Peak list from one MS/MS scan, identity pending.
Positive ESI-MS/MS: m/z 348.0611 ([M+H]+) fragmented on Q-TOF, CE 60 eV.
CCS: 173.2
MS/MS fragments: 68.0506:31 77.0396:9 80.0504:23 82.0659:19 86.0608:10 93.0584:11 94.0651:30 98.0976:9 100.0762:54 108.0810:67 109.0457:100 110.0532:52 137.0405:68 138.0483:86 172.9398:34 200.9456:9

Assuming [M+H]+, subtracting the adduct gives 348.0611 - 1.0073 = 347.0538 Da for the neutral.
Allowing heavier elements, C14H19BrFNO3 fits at +1.7 ppm (RDBE 5).
Explained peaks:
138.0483 C8H7FO+, loss of C6H13BrNO2
137.0405 C8H6FO+, loss of C6H14BrNO2
109.0457 C7H6F+, loss of C7H14BrNO3; fluorobenzyl
108.0810 C7H10N+, loss of C7H10BrFO3
100.0762 C5H10NO+, loss of C9H10BrFO2
Output: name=[(2S,4R)-1-[2-(3-bromo-5-fluorophenoxy)ethyl]-4-methoxypyrrolidin-2-yl]methanol; formula=C14H19BrFNO3; smiles=COC1CC(CO)N(CCOc2cc(F)cc(Br)c2)C1
